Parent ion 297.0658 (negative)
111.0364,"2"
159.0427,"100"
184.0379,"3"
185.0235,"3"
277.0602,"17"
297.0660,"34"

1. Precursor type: [M-H]-
2. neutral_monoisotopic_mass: 298.0729
3. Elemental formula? C14H10F4N2O
4. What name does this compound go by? N-(3-fluoropyridin-4-yl)-2-[3-(trifluoromethyl)phenyl]acetamide
5. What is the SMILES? c1ccc(CC(=O)Nc2ccncc2F)cc1C(F)(F)F
6. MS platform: Bruker timsTOF Pro 2
7. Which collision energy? 20/40/60 eV combined
8. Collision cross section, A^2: 163.1
